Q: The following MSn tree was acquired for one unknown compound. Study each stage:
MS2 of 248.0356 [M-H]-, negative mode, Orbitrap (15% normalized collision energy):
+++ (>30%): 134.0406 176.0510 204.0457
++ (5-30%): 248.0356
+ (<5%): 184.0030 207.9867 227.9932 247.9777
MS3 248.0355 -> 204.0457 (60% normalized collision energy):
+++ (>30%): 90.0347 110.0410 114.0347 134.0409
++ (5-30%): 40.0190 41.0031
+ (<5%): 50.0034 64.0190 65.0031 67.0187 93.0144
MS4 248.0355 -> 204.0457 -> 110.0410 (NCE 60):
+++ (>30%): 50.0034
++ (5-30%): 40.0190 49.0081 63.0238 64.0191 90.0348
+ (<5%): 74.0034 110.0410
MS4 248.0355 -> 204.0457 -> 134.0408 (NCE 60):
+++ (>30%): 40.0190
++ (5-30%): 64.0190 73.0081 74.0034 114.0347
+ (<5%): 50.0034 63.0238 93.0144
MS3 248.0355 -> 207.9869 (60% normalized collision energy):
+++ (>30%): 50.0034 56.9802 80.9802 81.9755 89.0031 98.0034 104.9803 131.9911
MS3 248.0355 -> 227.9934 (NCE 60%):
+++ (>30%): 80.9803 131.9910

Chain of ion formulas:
C12H7FNO4- -(CO2)-> C11H7FNO2- -(C5H2O2)-> C6H5FN-
Formula: C12H8FNO4
Smiles: O=C(O)c1coc(C(=O)Nc2cccc(F)c2)c1
